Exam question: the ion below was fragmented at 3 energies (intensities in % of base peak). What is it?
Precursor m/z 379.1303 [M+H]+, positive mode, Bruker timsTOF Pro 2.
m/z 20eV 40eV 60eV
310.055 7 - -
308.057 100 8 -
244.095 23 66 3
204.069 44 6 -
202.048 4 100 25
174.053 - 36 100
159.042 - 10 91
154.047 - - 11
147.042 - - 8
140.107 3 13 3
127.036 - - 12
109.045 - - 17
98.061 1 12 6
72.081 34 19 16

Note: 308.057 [C12H13F3NO3S+] is the top peak at low CE, replaced by 174.053 [C8H7F3N+] once the energy is high.
FRAGMENTS	308.057 C12H13F3NO3S+; 244.095 C12H13F3NO+; 204.069 C8H14NO3S+; 202.048 C9H7F3NO+; 174.053 C8H7F3N+; 159.042 C8H6F3+; 154.047 C8H6F2N+; 127.036 C7H5F2+
FORMULA	C16H21F3N2O3S
SMILES	c1c(C)cc(C(F)(F)F)cc1NC(=O)CCCS(=O)(=O)N1CCCC1
